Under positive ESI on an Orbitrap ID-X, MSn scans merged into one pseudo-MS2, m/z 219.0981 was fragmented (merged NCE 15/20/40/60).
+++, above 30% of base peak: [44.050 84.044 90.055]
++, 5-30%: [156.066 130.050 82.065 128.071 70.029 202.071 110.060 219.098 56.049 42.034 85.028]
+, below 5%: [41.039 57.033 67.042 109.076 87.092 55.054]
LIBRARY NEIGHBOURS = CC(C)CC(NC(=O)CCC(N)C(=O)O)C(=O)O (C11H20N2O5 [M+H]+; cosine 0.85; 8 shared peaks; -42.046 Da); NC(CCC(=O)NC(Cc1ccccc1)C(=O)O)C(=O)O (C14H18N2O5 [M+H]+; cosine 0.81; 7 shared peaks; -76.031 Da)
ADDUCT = [M+H]+
NEUTRAL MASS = 218.0903
FORMULA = C8H14N2O5
PRECURSOR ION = C8H15N2O5+
FRAGMENTS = 90.055 C3H8NO2+, 84.044 C4H6NO+, 44.050 C2H6N+
CLASS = Organic acids and derivatives > Carboxylic acids and derivatives > Amino acids, peptides, and analogues
SMILES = CC(NC(=O)CCC(N)C(=O)O)C(=O)O
NAME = Gamma-Glutamylalanine
